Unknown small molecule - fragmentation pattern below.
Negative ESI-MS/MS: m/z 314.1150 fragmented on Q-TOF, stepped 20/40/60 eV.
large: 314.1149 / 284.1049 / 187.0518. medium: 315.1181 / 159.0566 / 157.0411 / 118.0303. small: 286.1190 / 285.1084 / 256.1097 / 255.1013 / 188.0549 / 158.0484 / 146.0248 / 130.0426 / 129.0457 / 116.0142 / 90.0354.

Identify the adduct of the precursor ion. [M-H]-. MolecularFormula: C16H17N3O4. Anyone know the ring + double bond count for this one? 10. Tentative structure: N(CC1(C)COC1)C(=O)c1cc(-c2ccc3c(c2)OCO3)n[nH]1. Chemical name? 3-(1,3-dioxaindan-5-yl)-N-[(3-methyloxetan-3-yl)methyl]-1H-pyrazole-5-carboxamide.
